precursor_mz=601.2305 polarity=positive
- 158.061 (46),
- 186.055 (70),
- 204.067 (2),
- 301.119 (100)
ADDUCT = [2M+H]+
FORMULA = C16H16N2O4
SMILES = Cc1c(C(=O)NC2CC(C(=O)O)C2)[nH]c(=O)c2ccccc12
NAME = (1r,3r)-3-(4-methyl-1-oxo-1,2-dihydroisoquinoline-3-amido)cyclobutane-1-carboxylic acid
INSTRUMENT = Bruker timsTOF Pro 2
COLLISION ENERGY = 20/40/60 eV combined
CCS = 244.2
